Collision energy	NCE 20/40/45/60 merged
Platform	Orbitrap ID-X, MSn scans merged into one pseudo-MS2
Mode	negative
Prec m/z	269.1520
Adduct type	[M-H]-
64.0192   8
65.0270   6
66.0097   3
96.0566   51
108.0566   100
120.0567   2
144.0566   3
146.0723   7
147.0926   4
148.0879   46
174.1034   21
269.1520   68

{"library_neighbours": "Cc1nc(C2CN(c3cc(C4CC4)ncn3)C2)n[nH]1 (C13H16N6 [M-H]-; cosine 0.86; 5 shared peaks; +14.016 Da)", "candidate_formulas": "C14H18N6 (-0.1 ppm), C16H21F3 (-1.0 ppm), C11H19FN6O (-4.3 ppm); 5 CHNOPSFCl formulas within 5 ppm", "formula": "C14H18N6", "precursor_ion": "C14H17N6-", "fragments": "174.1034 C10H12N3-; 148.0879 C8H10N3-; 146.0723 C8H8N3-; 108.0566 C5H6N3-; 96.0566 C4H6N3-", "smiles": "Cc1nc(C2CN(c3ncnc4c3CCCC4)C2)n[nH]1"}
